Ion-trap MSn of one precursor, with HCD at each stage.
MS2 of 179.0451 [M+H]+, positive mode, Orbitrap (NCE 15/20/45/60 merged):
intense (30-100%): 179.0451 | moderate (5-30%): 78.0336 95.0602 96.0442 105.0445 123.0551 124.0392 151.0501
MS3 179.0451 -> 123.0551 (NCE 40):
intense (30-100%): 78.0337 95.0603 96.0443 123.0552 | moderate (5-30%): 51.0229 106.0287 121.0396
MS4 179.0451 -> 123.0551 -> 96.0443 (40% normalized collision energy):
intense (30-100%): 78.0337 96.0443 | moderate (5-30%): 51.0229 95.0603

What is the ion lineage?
C8H7N2O3+ -(C2O2)-> C6H7N2O+ -(CHN)-> C5H6NO+
{"formula": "C8H6N2O3", "smiles": "O=C1Cc2c(C(=O)O)ccnc2N1"}
